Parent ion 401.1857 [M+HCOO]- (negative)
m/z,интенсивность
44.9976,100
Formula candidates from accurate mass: C19H24F4N2 (-0.2 ppm), C11H29ClN8OS (+0.4 ppm), C10H29N8O2PS (+0.9 ppm), C16H28N4O3S (-2.0 ppm), C14H27F3N4OS (+4.9 ppm); 23 CHNOPSFCl formulas within 5 ppm
What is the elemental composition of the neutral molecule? C16H28N4O3S
Proposed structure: S(=O)(=O)(c1cn(C(C)C)cn1)N1CCC(C(=O)NC(C)CC)CC1
What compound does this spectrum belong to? N-(BUTAN-2-YL)-1-{[1-(PROPAN-2-YL)-1H-IMIDAZOL-4-YL]SULFONYL}PIPERIDINE-4-CARBOXAMIDE
Instrument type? Orbitrap ID-X
Which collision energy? NCE 20
